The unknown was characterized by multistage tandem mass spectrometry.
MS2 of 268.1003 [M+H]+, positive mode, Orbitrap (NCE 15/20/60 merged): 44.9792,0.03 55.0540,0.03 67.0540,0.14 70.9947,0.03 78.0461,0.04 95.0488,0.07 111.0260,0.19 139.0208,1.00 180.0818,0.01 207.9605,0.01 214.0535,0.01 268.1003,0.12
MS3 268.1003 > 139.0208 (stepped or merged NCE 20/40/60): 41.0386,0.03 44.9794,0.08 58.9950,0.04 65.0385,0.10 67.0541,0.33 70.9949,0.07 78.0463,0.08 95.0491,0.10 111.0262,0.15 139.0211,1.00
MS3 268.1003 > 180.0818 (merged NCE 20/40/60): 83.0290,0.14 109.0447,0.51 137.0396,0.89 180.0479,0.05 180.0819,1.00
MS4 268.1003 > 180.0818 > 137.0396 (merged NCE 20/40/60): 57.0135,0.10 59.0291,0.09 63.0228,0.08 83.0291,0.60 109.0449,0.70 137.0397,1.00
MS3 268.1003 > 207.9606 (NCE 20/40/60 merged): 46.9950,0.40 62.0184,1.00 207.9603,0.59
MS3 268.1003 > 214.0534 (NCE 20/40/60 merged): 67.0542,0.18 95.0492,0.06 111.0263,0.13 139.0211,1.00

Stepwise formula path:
C13H18NO3S+ -(C6H11NO2)-> C7H7OS+
C13H18NO3S+ -(C4H6)-> C9H12NO3S+
formula	C13H17NO3S
name	2-[N-(cyclopropylmethyl)-1-(2,5-dimethylthiophen-3-yl)formamido]acetic acid
smiles	Cc1cc(C(=O)N(CC(=O)O)CC2CC2)c(C)s1
